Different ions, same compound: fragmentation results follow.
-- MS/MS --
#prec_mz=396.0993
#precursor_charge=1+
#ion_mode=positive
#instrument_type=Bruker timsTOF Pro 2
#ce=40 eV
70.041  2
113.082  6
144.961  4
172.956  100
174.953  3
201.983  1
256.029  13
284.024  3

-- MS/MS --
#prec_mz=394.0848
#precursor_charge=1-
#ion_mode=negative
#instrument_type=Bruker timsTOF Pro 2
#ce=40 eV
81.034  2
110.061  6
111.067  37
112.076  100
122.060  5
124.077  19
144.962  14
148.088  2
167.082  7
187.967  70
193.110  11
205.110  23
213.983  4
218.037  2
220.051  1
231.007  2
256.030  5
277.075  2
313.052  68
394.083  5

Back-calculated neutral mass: 395.0920 from 396.0993 as [M+H]+, 395.0921 from 394.0848 as [M-H]-.
1. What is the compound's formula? C17H19Cl2N5O2
2. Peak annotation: from the [M-H]- precursor, 313.052 C14H15Cl2N2O2-, 205.110 C10H13N4O-, 187.967 C7H4Cl2NO-, 112.076 C6H10NO-, 111.067 C4H7N4-
3. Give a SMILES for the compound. c1(CN(C)C(=O)C2CCCN(C(=O)c3ccc(Cl)c(Cl)c3)C2)nnc[nH]1
